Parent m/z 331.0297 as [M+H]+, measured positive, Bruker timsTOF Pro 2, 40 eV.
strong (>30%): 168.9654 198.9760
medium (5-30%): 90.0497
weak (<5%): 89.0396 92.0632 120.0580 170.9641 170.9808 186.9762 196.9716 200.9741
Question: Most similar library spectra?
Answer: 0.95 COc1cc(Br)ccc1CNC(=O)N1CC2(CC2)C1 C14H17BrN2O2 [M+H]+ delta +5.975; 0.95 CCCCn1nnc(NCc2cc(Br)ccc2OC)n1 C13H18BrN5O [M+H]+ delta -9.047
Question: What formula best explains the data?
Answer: C12H15BrN2O4
Question: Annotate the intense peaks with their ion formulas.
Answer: 198.9760 C8H8BrO+, 196.9716 C7H6BrN2+, 168.9654 C7H6Br+, 92.0632 C7H8+, 89.0396 C7H5+
Question: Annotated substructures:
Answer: carboxylic acid, methoxy, urea, benzene ring, aryl bromide
Question: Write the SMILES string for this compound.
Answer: COc1cc(Br)ccc1CNC(=O)NCCC(=O)O
